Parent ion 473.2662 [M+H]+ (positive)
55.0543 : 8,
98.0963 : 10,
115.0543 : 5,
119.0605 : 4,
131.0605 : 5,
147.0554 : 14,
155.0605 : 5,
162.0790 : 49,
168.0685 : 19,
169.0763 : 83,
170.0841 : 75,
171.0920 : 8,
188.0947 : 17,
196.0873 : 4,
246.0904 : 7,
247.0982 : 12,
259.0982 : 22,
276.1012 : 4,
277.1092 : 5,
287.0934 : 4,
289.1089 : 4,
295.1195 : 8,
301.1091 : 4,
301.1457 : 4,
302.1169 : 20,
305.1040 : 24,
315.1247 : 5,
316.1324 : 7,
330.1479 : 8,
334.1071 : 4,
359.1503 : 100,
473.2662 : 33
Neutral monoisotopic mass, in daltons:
472.2587
Formula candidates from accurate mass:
C29H35F3O2 (0.0 ppm), C23H43ClF2O3S (-0.1 ppm), C27H32N6O2 (+0.5 ppm), C16H34F6N6O3 (-1.6 ppm); 71 CHNOPSFCl formulas within 5 ppm
Deduce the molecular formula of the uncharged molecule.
C27H32N6O2
Please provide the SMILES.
COc1cc(C(=O)N2CC(N)CCC2C)cc2nc(-c3cc4cccnc4n3CC3CC3)n(C)c12
Which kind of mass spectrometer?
Orbitrap ID-X, MSn scans merged into one pseudo-MS2
CE:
stepped or merged NCE 20/30/40/60
